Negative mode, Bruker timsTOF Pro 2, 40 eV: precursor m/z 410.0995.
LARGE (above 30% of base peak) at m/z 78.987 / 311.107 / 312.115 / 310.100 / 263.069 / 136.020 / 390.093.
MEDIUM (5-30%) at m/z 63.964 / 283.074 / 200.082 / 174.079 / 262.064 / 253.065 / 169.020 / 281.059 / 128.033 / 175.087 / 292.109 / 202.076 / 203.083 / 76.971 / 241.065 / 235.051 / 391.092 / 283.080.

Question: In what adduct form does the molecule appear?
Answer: [M-H]-
Question: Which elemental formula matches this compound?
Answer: C18H19F2N3O4S
Question: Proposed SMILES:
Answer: CCN(CC(=O)Nc1c(F)cccc1F)C(=O)c1cccc(NS(C)(=O)=O)c1
